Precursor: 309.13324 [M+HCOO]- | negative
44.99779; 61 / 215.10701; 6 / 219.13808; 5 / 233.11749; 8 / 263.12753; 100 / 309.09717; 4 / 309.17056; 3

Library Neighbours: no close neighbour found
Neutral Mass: 264.1362
Candidate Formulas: C16H21FS (+0.9 ppm), C10H21ClN4O2 (-1.0 ppm), C13H22F2OS (-3.4 ppm), C15H20O4 (-4.2 ppm); 6 CHNOPSFCl formulas within 5 ppm
Formula: C15H20O4
Instrument: Orbitrap ID-X
Collision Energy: 20% (normalized)
